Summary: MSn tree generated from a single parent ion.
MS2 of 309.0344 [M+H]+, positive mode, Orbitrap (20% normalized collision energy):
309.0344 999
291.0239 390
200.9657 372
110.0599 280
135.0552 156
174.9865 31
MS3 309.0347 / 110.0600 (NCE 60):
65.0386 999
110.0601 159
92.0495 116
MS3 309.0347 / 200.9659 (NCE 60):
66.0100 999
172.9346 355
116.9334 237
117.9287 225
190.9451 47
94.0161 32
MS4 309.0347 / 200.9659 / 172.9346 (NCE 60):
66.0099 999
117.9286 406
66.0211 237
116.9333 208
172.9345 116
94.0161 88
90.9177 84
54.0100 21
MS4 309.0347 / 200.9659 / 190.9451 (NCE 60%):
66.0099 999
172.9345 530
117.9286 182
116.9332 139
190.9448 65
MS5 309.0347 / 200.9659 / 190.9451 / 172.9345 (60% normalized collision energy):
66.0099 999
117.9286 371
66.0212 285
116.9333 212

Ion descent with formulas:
C12H14BrN4O+, minus C6H8N2 gives C6H6BrN2O+, minus C2H4 gives C4H2BrN2O+
- Give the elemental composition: C12H13BrN4O
- Structure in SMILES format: CCn1ncc(Br)c1C(=O)NCc1ccccn1
